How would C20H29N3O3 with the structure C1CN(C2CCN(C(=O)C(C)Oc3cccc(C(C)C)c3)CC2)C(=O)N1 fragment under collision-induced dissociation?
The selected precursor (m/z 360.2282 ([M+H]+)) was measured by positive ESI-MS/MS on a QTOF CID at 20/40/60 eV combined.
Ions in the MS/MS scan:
82.067	90 C5H8N+,
84.082	154 C5H10N+,
91.056	142 C7H7+,
119.087	89 C9H11+,
121.066	96 C8H9O+,
138.093	146 C8H12NO+,
163.113	207 C11H15O+,
170.130	379 C8H16N3O+,
196.145	108 C10H18N3O+,
224.140	345 C11H18N3O2+,
360.229	1000 C20H30N3O3+
